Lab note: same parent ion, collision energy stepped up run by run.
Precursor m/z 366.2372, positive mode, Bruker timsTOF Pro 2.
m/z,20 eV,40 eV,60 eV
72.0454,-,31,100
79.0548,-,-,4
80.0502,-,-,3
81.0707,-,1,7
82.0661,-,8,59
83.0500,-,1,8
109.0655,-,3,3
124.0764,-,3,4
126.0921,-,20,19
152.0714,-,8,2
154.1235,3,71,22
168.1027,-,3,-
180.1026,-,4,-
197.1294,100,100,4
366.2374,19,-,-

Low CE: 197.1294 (C10H17N2O2+) most intense. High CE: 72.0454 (C3H6NO+) most intense.
{"adduct": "[M+H]+", "fragments": "197.1294 C10H17N2O2+, 154.1235 C9H16NO+, 126.0921 C7H12NO+, 82.0661 C5H8N+, 72.0454 C3H6NO+", "formula": "C17H30F3N3O2", "name": "4-[(dimethylcarbamoyl)methyl]-N-(1,1,1-trifluoro-4,4-dimethylpentan-2-yl)piperidine-1-carboxamide", "smiles": "CN(C)C(=O)CC1CCN(C(=O)NC(CC(C)(C)C)C(F)(F)F)CC1"}
